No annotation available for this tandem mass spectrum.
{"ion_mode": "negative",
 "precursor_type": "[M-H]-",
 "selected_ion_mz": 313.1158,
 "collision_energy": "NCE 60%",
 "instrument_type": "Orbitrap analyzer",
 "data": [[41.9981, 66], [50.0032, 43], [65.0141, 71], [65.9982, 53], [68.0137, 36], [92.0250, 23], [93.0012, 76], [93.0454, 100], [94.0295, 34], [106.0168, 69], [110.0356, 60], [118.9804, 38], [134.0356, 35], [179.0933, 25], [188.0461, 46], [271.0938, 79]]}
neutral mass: 314.1240
precursor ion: C13H13N8O2-
fragments: 65.9982 C3NO-, 65.0141 C3HN2-, 41.9981 CNO-
formula: C13H14N8O2
name: Molidustat
smiles: O=c1c(-n2ccnn2)c[nH]n1-c1cc(N2CCOCC2)ncn1
